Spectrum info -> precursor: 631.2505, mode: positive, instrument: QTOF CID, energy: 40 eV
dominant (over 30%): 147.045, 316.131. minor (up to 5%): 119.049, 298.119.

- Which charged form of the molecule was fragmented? [2M+H]+
- what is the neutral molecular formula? C16H17N3O4
- Fragment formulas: 316.131 C16H18N3O4+, 147.045 C9H7O2+
- SMILES: O=C(NC1COCC1Oc1cn[nH]c1)c1ccc2c(c1)COC2
- Exam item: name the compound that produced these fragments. N-[(3S,4S)-4-(1H-pyrazol-4-yloxy)oxolan-3-yl]-1,3-dihydro-2-benzofuran-5-carboxamide
